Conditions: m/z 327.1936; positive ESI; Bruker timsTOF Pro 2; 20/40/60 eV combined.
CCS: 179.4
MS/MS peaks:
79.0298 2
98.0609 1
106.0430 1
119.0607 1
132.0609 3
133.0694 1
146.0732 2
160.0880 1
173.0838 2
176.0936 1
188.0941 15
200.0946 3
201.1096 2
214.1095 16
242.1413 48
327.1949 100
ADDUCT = [M+H]+
FORMULA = C17H22N6O
SMILES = Cc1ccn(-c2ccc(N3CCCC(N4CCCC4=O)C3)nn2)n1
